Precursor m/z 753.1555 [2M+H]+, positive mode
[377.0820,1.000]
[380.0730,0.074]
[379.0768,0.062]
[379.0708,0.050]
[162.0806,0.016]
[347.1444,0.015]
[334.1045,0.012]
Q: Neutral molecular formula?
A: C17H16N2O6S
Q: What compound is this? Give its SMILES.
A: COc1ccc(C(=O)O)cc1S(=O)(=O)Nc1ccc2c(c1)CCC(=O)N2
Q: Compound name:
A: 4-methoxy-3-[(2-oxo-1,2,3,4-tetrahydroquinolin-6-yl)sulfamoyl]benzoic acid
Q: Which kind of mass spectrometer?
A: Bruker timsTOF Pro 2
Q: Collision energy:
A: 20 eV
Q: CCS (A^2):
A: 266.1
